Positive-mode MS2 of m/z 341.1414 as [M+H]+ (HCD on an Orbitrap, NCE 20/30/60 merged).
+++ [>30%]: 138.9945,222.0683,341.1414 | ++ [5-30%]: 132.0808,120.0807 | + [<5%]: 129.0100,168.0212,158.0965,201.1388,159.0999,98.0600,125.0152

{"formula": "C20H21ClN2O", "smiles": "O=C(c1cccc(Cl)c1)N1CCC(N2CCc3ccccc32)CC1", "name": "1-[1-(3-CHLOROBENZOYL)PIPERIDIN-4-YL]-2,3-DIHYDRO-1H-INDOLE"}
